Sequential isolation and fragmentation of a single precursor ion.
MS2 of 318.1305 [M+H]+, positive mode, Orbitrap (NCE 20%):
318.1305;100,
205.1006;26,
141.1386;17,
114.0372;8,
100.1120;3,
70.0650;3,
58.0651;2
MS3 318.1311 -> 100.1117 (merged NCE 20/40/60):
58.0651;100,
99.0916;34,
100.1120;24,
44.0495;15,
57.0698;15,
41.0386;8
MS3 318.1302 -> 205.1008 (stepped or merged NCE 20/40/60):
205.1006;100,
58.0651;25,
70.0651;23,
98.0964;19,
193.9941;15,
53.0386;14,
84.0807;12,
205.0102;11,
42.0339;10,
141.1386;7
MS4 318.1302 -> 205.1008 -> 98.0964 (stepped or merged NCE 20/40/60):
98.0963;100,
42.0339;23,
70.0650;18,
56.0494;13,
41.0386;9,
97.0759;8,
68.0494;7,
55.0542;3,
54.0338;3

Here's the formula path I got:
C13H24N3O2S2+ -(C7H10N2O2S2)-> C6H14N+
C13H24N3O2S2+ -(C5H7NS)-> C8H17N2O2S+ -(C2H5NO2S)-> C6H12N+
formula	C13H23N3O2S2
smiles	CCC1CN(C)CCCN1S(=O)(=O)c1nc(C)c(C)s1
